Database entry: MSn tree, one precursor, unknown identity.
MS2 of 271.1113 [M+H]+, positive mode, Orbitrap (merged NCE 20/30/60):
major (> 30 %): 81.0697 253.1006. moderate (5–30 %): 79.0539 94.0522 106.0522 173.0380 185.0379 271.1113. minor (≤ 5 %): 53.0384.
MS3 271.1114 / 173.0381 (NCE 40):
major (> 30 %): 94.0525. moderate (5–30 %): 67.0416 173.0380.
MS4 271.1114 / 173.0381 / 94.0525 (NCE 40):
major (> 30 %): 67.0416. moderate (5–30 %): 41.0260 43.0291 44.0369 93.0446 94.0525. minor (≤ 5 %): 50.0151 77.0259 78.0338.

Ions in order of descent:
C12H19N2O3S+, minus C6H10O gives C6H9N2O2S+, minus CH3O2S gives C5H6N2+
FORMULA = C12H18N2O3S
SMILES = CS(=O)(=O)c1ccc(NCC2(O)CCCC2)nc1
